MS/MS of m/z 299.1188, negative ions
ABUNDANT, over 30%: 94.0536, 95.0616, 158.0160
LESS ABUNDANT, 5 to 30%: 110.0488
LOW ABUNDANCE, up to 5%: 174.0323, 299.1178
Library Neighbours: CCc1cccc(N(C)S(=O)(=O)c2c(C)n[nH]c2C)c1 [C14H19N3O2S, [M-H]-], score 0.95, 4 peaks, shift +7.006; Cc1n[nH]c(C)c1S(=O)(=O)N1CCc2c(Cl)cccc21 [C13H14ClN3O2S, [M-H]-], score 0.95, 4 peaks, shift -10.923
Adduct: [M-H]-
Neutral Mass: 300.1256
Candidate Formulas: C12H20N4O3S (+1.5 ppm), C8H19F2N6O2P (-4.8 ppm), C11H23Cl2FN4 (-7.7 ppm); 37 CHNOPSFCl formulas within 10 ppm
Formula: C12H20N4O3S
Precursor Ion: C12H19N4O3S-
Fragments: 158.0160 C5H6N2O2S-, 110.0488 C5H6N2O-, 95.0616 C5H7N2-, 94.0536 C5H6N2-
Smiles: c1(S(=O)(=O)N2CCCNC(=O)C2CC)c(C)n[nH]c1C
Name: (3R)-4-[(3,5-dimethyl-1H-pyrazol-4-yl)sulfonyl]-3-ethyl-1,4-diazepan-2-one
Instrument: Bruker timsTOF Pro 2
Collision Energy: 40 eV
Ccs: 162.8
